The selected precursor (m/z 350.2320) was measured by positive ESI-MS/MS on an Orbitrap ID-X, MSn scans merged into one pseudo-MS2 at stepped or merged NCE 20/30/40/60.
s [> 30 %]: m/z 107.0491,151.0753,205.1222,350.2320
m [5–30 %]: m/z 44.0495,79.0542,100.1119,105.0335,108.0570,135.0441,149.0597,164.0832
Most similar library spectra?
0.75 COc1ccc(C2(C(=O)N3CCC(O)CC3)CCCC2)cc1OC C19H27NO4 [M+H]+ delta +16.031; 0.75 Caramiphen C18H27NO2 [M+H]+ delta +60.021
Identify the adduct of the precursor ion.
[M+H]+
Computed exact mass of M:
349.2253
What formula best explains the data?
C20H31NO4
Translate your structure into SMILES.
CCN(CC)CCOC(=O)C1(c2ccc(OC)c(OC)c2)CCCC1
